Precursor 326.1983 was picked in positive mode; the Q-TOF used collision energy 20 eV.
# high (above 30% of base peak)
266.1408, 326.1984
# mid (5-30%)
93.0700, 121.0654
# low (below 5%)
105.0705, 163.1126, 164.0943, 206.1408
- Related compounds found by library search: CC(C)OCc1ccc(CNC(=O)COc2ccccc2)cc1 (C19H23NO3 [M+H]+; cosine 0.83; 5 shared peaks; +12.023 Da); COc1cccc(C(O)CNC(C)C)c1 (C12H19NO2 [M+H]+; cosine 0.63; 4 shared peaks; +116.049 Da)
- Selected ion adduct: [M+H]+
- Exact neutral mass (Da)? 325.1903
- Which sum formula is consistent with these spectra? C18H23N5O
- Annotated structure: c1ccc(CNc2c(C)c(C)nc3ncnn23)c(COC(C)C)c1
